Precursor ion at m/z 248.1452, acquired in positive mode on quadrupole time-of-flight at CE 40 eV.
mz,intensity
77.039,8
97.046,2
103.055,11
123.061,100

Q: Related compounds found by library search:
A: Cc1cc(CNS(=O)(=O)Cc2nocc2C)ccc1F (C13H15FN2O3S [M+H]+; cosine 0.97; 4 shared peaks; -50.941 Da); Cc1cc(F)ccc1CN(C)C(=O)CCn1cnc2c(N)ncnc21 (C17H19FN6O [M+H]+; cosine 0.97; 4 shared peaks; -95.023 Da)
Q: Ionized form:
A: [M+H-H2O]+
Q: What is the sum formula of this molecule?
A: C15H20FNO2
Q: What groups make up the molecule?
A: amide; alcohol; benzene ring; aryl fluoride
Q: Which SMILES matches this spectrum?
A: Cc1cc(CNC(=O)CC(C)(O)C2CC2)ccc1F
